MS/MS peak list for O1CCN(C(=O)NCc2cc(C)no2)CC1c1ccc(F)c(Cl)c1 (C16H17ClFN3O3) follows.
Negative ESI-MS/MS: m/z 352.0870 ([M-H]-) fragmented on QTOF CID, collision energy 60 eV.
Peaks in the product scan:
strong (30-100%): 84.0478; 96.0098; 128.0473; 128.0508; 146.0414; 148.0566; 158.0599; 171.0016
CCS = 184.8
